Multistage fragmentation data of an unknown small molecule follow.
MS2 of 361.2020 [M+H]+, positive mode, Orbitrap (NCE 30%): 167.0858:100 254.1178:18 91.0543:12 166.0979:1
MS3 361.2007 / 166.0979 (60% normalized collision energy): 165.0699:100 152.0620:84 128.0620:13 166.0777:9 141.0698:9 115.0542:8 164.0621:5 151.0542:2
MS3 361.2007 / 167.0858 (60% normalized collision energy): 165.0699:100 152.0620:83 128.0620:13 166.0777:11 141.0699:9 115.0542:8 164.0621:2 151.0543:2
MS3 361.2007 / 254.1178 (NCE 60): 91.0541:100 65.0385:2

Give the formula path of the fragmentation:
C22H25N4O+, minus C14H13N gives C8H12N3O+
C22H25N4O+, minus C9H14N4O gives C13H11+
1. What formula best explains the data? C22H24N4O
2. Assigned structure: O=C(NCCc1cnc[nH]1)C1CN(C(c2ccccc2)c2ccccc2)C1
